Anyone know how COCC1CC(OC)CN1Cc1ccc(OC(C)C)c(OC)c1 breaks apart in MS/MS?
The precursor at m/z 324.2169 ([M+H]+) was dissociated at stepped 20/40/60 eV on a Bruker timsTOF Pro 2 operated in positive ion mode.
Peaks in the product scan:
mz = np.array([94.042,122.037,137.060,179.107])
RelativeIntensity = np.array([11,16,100,13])
annotation = ["C6H6O+","C7H6O2+","C8H9O2+","C11H15O2+"]
